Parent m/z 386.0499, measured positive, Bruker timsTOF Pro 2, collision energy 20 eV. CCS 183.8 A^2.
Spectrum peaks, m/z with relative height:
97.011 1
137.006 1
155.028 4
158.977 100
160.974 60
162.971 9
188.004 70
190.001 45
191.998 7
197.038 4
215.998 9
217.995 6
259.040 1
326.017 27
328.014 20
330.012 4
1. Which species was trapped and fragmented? [M+H]+
2. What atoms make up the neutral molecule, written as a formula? C16H17Cl2N3O2S
3. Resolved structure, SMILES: CN(Cc1ccc(Cl)c(Cl)c1)C(=O)CC(NC(N)=O)c1cccs1
